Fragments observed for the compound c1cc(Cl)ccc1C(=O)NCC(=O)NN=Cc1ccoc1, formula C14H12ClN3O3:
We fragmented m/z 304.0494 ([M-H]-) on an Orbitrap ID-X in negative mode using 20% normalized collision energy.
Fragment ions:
strong (above 30% of base peak): 194.0005 [C9H5ClNO2-] / 211.0270 [C9H8ClN2O2-]. medium (5-30%): 109.0401 [C5H5N2O-] / 210.0191 / 304.0484 [C14H11ClN3O3-]. weak (below 5%): 41.9980 [CNO-] / 99.0194 [C3H3N2O2-] / 193.0164.
